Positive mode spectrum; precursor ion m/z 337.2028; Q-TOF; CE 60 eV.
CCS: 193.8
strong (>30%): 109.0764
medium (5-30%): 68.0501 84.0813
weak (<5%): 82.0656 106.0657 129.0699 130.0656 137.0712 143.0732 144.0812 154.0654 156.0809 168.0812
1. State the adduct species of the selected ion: [M+H]+
2. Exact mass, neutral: 336.1950
3. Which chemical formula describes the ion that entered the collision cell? C20H25N4O+
4. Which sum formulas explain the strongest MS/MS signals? 109.0764 C6H9N2+; 84.0813 C5H10N+; 68.0501 C4H6N+
5. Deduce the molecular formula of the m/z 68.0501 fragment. C4H6N+
6. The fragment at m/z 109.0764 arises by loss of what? C14H16N2O
7. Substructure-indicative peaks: 130.0656 = indolylmethyl (quinolinium), 84.0813 = tetrahydropyridinium (piperidine type)
8. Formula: C20H24N4O
9. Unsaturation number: 11
10. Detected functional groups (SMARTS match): amide, benzene ring, indole, piperidine, pyrazole
11. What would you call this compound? 2-(3,5-dimethyl-1H-pyrazol-4-yl)-1-[4-(1H-indol-3-yl)piperidin-1-yl]ethan-1-one
12. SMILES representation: Cc1n[nH]c(C)c1CC(=O)N1CCC(c2c[nH]c3ccccc23)CC1
